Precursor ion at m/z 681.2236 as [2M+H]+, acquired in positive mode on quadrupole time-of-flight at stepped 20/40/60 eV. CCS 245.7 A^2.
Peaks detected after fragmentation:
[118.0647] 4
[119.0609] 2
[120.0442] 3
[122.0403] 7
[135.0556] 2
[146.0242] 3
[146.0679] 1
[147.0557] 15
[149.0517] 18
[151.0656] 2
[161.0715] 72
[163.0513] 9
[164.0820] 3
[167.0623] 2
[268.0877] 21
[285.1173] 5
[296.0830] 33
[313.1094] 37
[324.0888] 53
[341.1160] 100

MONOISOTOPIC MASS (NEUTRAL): 340.1084. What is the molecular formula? C16H13FN6O2. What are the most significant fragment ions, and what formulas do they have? 341.1160 C16H14FN6O2+, 324.0888 C16H11FN5O2+, 161.0715 C9H9N2O+. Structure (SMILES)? NC(=O)c1ccc(NC(=O)Cn2nnc(-c3cccc(F)c3)n2)cc1.
